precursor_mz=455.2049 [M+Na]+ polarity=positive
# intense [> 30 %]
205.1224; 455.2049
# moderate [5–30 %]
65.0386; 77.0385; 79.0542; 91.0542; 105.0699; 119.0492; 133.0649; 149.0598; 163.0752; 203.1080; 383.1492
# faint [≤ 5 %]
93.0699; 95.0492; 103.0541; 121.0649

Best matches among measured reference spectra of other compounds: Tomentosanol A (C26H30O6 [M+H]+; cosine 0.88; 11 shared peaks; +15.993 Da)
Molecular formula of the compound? C24H32O7
What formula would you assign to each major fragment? 383.1492 C22H23O6+; 205.1224 C13H17O2+; 163.0752 C10H11O2+; 149.0598 C9H9O2+; 119.0492 C8H7O+; 105.0699 C8H9+; 91.0542 C7H7+; 79.0542 C6H7+
List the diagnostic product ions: 91.0542 = benzyl/tropylium; 77.0385 = phenyl
Structure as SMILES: COc1cc2c(c(OC)c1OC)-c1c(cc(OC)c(OC)c1OC)CC(C)(O)C(C)C2
Substance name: Schisandrin
The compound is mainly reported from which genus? Schisandra
Which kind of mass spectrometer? Orbitrap ID-X, MSn scans merged into one pseudo-MS2
Which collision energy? merged NCE 20/30/40/60
